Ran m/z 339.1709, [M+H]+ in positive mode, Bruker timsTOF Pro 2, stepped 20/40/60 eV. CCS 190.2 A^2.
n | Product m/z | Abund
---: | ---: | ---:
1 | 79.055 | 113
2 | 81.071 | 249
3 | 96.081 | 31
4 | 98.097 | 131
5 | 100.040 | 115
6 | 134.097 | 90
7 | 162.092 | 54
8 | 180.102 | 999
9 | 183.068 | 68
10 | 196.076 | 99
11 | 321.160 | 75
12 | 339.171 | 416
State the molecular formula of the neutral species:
C20H22N2O3
Can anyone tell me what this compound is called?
3-(5-tert-butyl-1,3-oxazol-2-yl)-N-(7-hydroxynaphthalen-1-yl)propanamide
SMILES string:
CC(C)(C)c1cnc(CCC(=O)Nc2cccc3ccc(O)cc23)o1
